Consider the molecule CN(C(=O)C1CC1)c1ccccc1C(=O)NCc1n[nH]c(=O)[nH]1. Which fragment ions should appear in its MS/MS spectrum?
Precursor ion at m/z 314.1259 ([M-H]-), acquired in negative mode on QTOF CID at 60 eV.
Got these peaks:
MAJOR, > 30 %: 131.061 [C8H7N2-]. MODERATE, 5–30 %: 84.045 [C4H6NO-]	85.028	181.073. MINOR, ≤ 5 %: 77.040 [C6H5-]	106.066 [C7H8N-]	181.068.
